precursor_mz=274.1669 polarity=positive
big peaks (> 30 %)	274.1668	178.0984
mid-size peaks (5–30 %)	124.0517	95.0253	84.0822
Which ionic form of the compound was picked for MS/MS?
[M+H]+
Monoisotopic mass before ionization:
273.1590
Write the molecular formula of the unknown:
C14H19N5O
Ring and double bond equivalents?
8
Can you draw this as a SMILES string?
O=C(c1cc[nH]n1)N1CCCC(n2nc(C)cc2C)C1
Which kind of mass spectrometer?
Bruker timsTOF Pro 2
Which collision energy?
20 eV
Collision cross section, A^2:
159.4
